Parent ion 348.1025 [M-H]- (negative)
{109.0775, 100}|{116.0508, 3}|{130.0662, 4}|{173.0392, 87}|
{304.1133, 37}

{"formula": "C16H19N3O4S", "precursor_ion": "C16H18N3O4S-", "fragments": "304.1133 C15H18N3O2S-; 173.0392 C6H9N2O2S-; 130.0662 C9H8N-; 116.0508 C8H6N-; 109.0775 C6H9N2-", "groups": "carboxylic acid; aniline nitrogen; sulfonamide; benzene ring; pyrazole", "smiles": "CCc1nn(C)cc1S(=O)(=O)N1CC(CC(=O)O)c2ccccc21", "instrument": "Bruker timsTOF Pro 2", "collision_energy": "40 eV", "ccs": "175.0"}
